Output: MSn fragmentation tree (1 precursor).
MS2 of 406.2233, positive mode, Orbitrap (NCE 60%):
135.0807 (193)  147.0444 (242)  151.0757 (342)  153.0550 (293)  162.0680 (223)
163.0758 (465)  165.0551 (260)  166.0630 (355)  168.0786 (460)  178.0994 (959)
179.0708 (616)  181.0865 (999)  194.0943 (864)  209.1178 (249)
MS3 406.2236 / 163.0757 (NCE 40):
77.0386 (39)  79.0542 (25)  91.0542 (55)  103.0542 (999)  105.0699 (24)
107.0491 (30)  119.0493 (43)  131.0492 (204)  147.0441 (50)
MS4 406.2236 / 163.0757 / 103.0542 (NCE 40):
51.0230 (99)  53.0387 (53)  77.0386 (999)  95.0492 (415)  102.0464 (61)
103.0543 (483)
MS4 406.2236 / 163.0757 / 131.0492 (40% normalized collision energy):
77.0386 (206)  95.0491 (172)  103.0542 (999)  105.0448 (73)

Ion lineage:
C22H32NO6+, minus C12H21NO4 gives C10H11O2+, minus C2H4O2 gives C8H7+
C22H32NO6+, minus C12H21NO4 gives C10H11O2+, minus CH4O gives C9H7O+
State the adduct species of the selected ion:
[M+NH4]+
Write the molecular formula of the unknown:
C22H28O6
Compound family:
Phenylpropanoids and polyketides > Cinnamyl alcohols
Suggested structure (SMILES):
COc1cc(C=CCO)ccc1OC(C)Cc1cc(OC)c(OC)c(OC)c1
